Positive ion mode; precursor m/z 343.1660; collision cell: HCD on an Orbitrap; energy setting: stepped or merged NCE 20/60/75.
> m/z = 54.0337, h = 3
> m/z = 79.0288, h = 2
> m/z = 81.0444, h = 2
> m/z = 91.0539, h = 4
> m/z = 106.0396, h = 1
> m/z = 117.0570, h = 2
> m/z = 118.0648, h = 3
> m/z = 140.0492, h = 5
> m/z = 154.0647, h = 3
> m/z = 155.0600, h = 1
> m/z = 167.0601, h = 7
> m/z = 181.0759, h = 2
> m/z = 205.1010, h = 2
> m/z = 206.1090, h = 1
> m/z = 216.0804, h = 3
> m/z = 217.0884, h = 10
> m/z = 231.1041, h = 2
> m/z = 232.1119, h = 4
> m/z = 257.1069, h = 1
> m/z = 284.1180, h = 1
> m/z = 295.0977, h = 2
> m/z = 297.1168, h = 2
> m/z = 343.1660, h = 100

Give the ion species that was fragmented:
[M+H]+
Candidate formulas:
C16H23FN2O5 (-1.1 ppm), C11H24ClFN6O3 (+1.4 ppm), C20H18N6 (-1.7 ppm), C17H24F2N2OS (+2.9 ppm), C13H24F2N2O6 (-4.4 ppm); 27 CHNOPSFCl formulas within 5 ppm
Write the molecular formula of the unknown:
C20H18N6
For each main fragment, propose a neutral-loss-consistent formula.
91.0539 C7H7+
Record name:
8-amino-2,3-bis(4-methylphenyl)pyrazino[2,3-d]pyridazin-5-ylamine
Report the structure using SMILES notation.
c1cc(C)ccc1-c1nc2c(N)nnc(N)c2nc1-c1ccc(C)cc1
